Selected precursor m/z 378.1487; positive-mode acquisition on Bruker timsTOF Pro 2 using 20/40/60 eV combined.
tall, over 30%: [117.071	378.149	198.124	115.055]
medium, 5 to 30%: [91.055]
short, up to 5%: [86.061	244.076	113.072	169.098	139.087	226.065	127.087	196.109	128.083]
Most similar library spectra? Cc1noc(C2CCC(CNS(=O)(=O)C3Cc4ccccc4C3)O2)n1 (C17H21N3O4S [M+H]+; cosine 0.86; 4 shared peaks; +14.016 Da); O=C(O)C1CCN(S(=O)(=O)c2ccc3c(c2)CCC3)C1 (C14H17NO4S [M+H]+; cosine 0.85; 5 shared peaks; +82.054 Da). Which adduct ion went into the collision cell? [M+H]+. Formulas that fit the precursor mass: C26H19NO2 (-0.4 ppm), C18H23N3O4S (+1.3 ppm), C12H26Cl2FN5O3 (+4.6 ppm); 97 CHNOPSFCl formulas within 10 ppm. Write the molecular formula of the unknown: C18H23N3O4S. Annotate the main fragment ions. 198.124 C9H16N3O2+, 117.071 C9H9+, 115.055 C9H7+. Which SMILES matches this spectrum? CC(C)c1nnc(C2CN(S(=O)(=O)C3Cc4ccccc4C3)CCO2)o1.
